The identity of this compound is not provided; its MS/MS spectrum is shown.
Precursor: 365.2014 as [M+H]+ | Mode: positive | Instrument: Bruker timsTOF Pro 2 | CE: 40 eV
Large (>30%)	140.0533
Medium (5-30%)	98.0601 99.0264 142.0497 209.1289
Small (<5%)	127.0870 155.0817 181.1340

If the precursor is [M+H]+, then M = 365.2014 - 1.0073 = 364.1941 Da.
Elemental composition C18H28N4O2S (+2.3 ppm, RDBE 7), picked from 46 formulas within 10 ppm.
Given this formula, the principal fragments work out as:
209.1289 C11H17N2O2+, loss of C7H12N2S
181.1340 C10H17N2O+, loss of C8H12N2OS
155.0817 C7H11N2O2+, loss of C11H18N2S
140.0533 C7H10NS+, loss of C11H19N3O2
127.0870 C6H11N2O+, loss of C12H18N2OS
98.0601 C5H8NO+, loss of C13H21N3OS
Each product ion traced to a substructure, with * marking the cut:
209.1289 *C(=O)C1CCCN(C(=O)N2CCCC2)C1
181.1340 *C1CCCN(C(=O)N2CCCC2)C1
155.0817 *NC(=O)C1CCCN(C(*)=O)C1
140.0533 *C(C)c1sc(C)nc1C
Spectrum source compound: Cc1nc(C)c(C(C)NC(=O)C2CCCN(C(=O)N3CCCC3)C2)s1, C18H28N4O2S.
